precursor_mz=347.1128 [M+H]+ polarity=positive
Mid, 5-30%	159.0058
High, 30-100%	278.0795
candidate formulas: C14H14F4N4O2 (+0.7 ppm), C13H25Cl2FN2OS (+1.9 ppm), C17H13F3N4O (+4.0 ppm), C8H17ClF2N8O3 (-7.2 ppm); 92 CHNOPSFCl formulas within 10 ppm
formula: C17H13F3N4O
fragments: 278.0795 C15H11F3NO+, 159.0058 C7H2F3O+
smiles: O=C(NC(Cn1cncn1)c1ccccc1)c1cc(F)c(F)c(F)c1
instrument: Bruker timsTOF Pro 2
collision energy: 20 eV
